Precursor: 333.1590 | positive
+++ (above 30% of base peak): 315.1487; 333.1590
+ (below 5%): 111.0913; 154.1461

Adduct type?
[M+H]+
Molecular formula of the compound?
C13H24N4O4S
Major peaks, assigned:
315.1487 C13H23N4O3S+; 154.1461 C9H18N2+
Any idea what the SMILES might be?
C1CN(CC(C)(C)O)C(C)CN1S(=O)(=O)c1c(N)noc1C
Instrument:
Orbitrap ID-X
CE:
NCE 20
